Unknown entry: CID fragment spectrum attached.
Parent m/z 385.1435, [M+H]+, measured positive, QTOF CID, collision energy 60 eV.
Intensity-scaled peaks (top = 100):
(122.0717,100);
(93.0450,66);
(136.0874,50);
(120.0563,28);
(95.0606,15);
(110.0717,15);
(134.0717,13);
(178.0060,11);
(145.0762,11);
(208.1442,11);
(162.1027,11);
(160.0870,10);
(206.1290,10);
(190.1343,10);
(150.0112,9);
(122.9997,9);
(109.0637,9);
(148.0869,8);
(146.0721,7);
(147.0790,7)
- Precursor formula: C20H22ClN4O2+
- Determine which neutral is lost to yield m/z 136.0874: C13H12ClNO2
- Which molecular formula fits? C20H21ClN4O2
- What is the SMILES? O=C(Nc1cccnc1N1CCC(CO)CC1)c1cc2ccc(Cl)cc2[nH]1
